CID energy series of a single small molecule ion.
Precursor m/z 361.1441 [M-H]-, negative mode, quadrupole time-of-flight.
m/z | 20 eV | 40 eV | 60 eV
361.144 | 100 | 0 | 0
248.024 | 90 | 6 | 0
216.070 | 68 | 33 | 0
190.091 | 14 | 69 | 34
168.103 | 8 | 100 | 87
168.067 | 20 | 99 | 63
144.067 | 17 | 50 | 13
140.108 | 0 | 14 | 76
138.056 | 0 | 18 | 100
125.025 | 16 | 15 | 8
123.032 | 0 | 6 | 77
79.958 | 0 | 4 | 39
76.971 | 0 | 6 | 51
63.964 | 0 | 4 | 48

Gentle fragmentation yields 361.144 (C15H25N2O6S-) as the main ion, while stronger fragmentation makes 138.056 (C7H8NO2-) the main ion.
FRAGMENTS	248.024 C8H10NO6S-; 216.070 C9H14NO3S-; 190.091 C8H16NO2S-; 168.067 C8H10NO3-; 144.067 C6H10NO3-; 138.056 C7H8NO2-; 125.025 C6H5O3-; 123.032 C6H5NO2-
FORMULA	C15H26N2O6S
SMILES	CC1CCC(NS(=O)(=O)CC(=O)N2CCOC(CC(=O)O)C2)CC1
